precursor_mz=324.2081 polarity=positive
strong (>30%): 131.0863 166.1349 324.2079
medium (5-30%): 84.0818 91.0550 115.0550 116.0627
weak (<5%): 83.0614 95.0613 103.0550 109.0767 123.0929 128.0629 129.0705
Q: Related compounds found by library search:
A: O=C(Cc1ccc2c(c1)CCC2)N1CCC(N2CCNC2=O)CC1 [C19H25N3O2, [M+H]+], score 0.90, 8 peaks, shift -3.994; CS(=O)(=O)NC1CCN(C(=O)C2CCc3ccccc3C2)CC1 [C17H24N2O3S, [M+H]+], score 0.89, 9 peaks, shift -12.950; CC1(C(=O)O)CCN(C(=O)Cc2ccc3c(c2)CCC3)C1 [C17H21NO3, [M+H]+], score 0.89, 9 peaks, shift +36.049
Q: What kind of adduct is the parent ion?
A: [M+H]+
Q: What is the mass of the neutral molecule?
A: 323.1998
Q: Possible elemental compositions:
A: C18H30NO2P (-1.8 ppm), C20H25N3O (+3.3 ppm), C12H29N5O3S (+5.3 ppm), C16H31ClFNO2 (-5.9 ppm); 14 CHNOPSFCl formulas within 10 ppm
Q: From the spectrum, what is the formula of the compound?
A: C20H25N3O
Q: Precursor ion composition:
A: C20H26N3O+
Q: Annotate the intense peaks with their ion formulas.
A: 166.1349 C9H16N3+; 131.0863 C10H11+; 91.0550 C7H7+
Q: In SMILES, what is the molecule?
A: c1(CC(=O)N2CCC(c3ccnn3C)CC2)cccc(C2CC2)c1
Q: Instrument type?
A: Bruker timsTOF Pro 2
Q: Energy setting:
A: stepped 20/40/60 eV
